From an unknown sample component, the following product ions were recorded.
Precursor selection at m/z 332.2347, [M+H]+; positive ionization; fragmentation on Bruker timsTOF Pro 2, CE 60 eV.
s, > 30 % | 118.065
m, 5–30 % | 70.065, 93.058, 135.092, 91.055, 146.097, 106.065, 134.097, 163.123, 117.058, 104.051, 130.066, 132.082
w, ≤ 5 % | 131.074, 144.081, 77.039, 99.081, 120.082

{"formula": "C19H29N3O2", "smiles": "C(=O)(CC(C)(C)C)NC(C)C(=O)N1CCC(Nc2ccccc2)C1"}
